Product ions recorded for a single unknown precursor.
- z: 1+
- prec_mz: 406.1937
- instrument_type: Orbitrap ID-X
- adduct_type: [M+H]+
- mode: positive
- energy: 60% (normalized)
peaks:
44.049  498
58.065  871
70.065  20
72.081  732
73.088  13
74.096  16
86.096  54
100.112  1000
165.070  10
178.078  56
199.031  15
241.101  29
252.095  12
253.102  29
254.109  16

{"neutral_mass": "405.1859", "precursor_ion": "C26H29ClNO+", "fragments": "178.078 C14H10+; 100.112 C6H14N+; 86.096 C5H12N+; 72.081 C4H10N+; 58.065 C3H8N+; 44.049 C2H6N+", "formula": "C26H28ClNO", "rdbe": "13", "class": "Phenylpropanoids and polyketides > Stilbenes", "groups": "tertiary amine; benzene ring", "smiles": "CCN(CC)CCOc1ccc(C(=C(Cl)c2ccccc2)c2ccccc2)cc1", "name": "Enclomiphene"}
